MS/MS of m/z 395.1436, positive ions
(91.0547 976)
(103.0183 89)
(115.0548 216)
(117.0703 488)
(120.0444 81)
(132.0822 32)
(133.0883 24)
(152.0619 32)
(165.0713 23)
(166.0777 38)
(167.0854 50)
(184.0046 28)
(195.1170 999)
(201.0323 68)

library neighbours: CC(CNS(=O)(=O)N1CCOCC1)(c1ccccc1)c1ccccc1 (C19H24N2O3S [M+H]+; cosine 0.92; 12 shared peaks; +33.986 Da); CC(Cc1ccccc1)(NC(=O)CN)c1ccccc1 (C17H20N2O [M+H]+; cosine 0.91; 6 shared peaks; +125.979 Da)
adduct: [M+H]+
candidate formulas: C22H22N2O3S (+3.1 ppm), C14H18F4N6O3 (-3.4 ppm), C11H22ClF3N6O4 (+5.1 ppm); 151 CHNOPSFCl formulas within 10 ppm
formula: C22H22N2O3S
fragments: 201.0323 C7H9N2O3S+; 195.1170 C15H15+; 167.0854 C13H11+; 166.0777 C13H10+; 120.0444 C7H6NO+; 117.0703 C9H9+; 115.0548 C9H7+; 103.0183 C7H3O+
smiles: CC(CNS(=O)(=O)c1ccc(C(N)=O)cc1)(c1ccccc1)c1ccccc1
instrument: Bruker timsTOF Pro 2
collision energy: 20/40/60 eV combined
ccs: 198.0
